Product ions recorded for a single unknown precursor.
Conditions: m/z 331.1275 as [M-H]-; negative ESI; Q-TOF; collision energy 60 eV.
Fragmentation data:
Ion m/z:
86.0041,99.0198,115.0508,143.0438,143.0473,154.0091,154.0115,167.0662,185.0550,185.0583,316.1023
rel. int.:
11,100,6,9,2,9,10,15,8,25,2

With [M-H]- as the ion type, we get M = 331.1275 + 1.0073 = 332.1348.
Accurate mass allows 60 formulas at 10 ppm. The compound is C15H19F3N2O3 (0.0 ppm, 6 rings plus double bonds).
Fragment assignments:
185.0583 C10H8F3-, loss of C5H10N2O3
167.0662 C10H9F2-, loss of C5H9FN2O3
115.0508 C4H7N2O2-, loss of C11H11F3O
99.0198 C3H3N2O2-, loss of C12H15F3O
Substructures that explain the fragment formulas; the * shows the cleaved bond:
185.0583 *C(C)(C)c1cccc(C(F)(F)F)c1
115.0508 *NCC(=O)NCCO
99.0198 *NC(=O)CNC(*)=O
ID: CC(C)(C(=O)NCC(=O)NCCO)c1cccc(C(F)(F)F)c1  FORMULA: C15H19F3N2O3
